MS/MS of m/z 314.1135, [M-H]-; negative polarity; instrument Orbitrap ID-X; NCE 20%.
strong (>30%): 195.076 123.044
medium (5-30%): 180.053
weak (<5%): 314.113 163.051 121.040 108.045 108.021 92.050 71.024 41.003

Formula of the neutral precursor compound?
C16H17N3O4
Give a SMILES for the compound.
O=C(NNC(=O)COc1ccccc1OC)Nc1ccccc1
